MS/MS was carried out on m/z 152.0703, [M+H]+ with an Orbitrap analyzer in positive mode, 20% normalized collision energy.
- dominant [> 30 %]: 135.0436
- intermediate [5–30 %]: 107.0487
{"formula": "C8H9NO2", "precursor_ion": "C8H10NO2+", "fragments": "135.0436 C8H7O2+; 107.0487 C7H7O+", "class": "Benzenoids > Benzene and substituted derivatives > Benzoic acids and derivatives", "groups": "carboxylic acid, primary amine, benzene ring", "name": "4-(Aminomethyl)benzoic acid", "smiles": "c1(CN)ccc(C(=O)O)cc1"}
